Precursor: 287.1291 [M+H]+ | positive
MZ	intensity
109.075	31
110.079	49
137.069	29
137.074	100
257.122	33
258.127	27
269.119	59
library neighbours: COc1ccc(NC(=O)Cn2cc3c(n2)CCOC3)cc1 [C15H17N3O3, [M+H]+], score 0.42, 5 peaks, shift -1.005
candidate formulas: C10H18N6O2S (+2.2 ppm), C15H15FN4O (-4.1 ppm), C17H19ClN2 (-6.5 ppm); 32 CHNOPSFCl formulas within 10 ppm
formula: C15H15FN4O
smiles: N#Cc1ccc(F)c(CNC2CCOC2c2ccn[nH]2)c1
name: 4-fluoro-3-({[(2S,3S)-2-(1H-pyrazol-5-yl)oxolan-3-yl]amino}methyl)benzonitrile
instrument: Bruker timsTOF Pro 2
collision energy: 20 eV
ccs: 185.5
